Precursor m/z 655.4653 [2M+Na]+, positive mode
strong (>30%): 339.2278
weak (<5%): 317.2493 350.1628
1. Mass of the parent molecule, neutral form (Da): 316.2375
2. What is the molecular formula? C17H28N6
3. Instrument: Bruker timsTOF Pro 2
4. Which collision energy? 20 eV
5. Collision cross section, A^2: 257.4
